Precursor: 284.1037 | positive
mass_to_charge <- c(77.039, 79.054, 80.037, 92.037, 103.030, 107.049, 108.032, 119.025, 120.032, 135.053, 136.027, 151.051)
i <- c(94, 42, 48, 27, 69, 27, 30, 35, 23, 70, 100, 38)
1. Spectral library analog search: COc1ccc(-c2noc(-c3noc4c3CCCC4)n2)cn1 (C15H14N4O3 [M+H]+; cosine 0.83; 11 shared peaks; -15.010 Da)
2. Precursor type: [M+H]+
3. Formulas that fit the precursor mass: C8H13N9OS (+0.2 ppm), C15H13N3O3 (+2.6 ppm), C13H18NO4P (-3.3 ppm), C13H15F2N3S (+3.4 ppm), C10H22ClN3S2 (+7.3 ppm); 29 CHNOPSFCl formulas within 10 ppm
4. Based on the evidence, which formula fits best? C15H13N3O3
5. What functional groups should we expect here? methoxy, pyridine, furan
6. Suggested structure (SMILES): COc1ccc(-c2noc(C3CC3c3ccco3)n2)cn1
7. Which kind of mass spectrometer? Bruker timsTOF Pro 2
8. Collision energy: 60 eV
9. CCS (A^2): 170.2
